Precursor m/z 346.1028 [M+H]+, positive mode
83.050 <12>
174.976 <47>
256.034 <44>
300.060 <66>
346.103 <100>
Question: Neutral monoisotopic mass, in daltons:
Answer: 345.0943
Question: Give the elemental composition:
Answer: C16H18ClF2NO3
Question: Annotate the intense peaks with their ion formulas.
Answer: 300.060 C14H13ClF2NO2+; 256.034 C12H9ClF2NO+; 174.976 C7H2ClF2O+; 83.050 C5H7O+
Question: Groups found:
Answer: ester; amide; benzene ring; piperidine; aryl fluoride; aryl chloride
Question: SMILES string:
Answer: CCOC(=O)CC1CCN(C(=O)c2cc(F)c(Cl)cc2F)CC1
Question: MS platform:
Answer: Bruker timsTOF Pro 2
Question: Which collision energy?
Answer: 20 eV
Question: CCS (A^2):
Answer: 181.4
